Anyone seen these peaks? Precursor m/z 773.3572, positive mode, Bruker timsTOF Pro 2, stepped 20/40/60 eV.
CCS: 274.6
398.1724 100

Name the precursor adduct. [2M+Na]+. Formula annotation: C24H25NO3. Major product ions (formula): 398.1724 C24H25NNaO3+. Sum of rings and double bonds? 13.
